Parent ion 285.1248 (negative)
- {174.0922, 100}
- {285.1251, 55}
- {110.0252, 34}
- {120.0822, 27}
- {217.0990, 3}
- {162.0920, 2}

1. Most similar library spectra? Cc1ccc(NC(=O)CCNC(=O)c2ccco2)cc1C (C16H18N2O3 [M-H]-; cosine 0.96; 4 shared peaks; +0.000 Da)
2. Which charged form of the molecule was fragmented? [M-H]-
3. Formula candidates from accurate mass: C16H18N2O3 (+1.2 ppm), C10H20F2N2O5 (-6.8 ppm), C16H21ClF2 (+7.3 ppm), C14H15FN6 (-7.5 ppm); 32 CHNOPSFCl formulas within 10 ppm
4. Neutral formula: C16H18N2O3
5. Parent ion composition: C16H17N2O3-
6. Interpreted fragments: 174.0922 C11H12NO-; 120.0822 C8H10N-; 110.0252 C5H4NO2-
7. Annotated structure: CCc1cccc(NC(=O)CCNC(=O)c2ccco2)c1
8. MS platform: Bruker timsTOF Pro 2
9. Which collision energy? 20 eV
10. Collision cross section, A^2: 171.6
